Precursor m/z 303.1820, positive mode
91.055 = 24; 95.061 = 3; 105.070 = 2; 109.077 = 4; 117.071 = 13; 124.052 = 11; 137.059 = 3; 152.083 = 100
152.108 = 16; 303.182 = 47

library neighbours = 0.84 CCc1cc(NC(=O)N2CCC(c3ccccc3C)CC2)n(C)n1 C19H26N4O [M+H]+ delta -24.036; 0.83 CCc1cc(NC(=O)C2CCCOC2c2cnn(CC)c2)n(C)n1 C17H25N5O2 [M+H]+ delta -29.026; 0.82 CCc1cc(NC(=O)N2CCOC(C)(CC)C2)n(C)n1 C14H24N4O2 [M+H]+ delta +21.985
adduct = [M+H]+
neutral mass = 302.1743
candidate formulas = C16H22N4O2 (+1.5 ppm), C13H23FN4O3 (-2.3 ppm), C16H30OS2 (+3.0 ppm), C15H27ClN2O2 (-4.6 ppm), C14H21F3N4 (+9.6 ppm); 16 CHNOPSFCl formulas within 10 ppm
formula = C16H22N4O2
fragments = 152.108 C9H14NO+, 152.083 C7H10N3O+, 124.052 C5H6N3O+, 117.071 C9H9+, 109.077 C6H9N2+, 91.055 C7H7+
groups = alcohol, urea, benzene ring, pyrazole
smiles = CCc1nn(C)cc1NC(=O)NC(CO)Cc1ccccc1
name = 3-(3-ethyl-1-methyl-1H-pyrazol-4-yl)-1-[(2S)-1-hydroxy-3-phenylpropan-2-yl]urea
instrument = Bruker timsTOF Pro 2
collision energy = 20/40/60 eV combined
ccs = 178.2
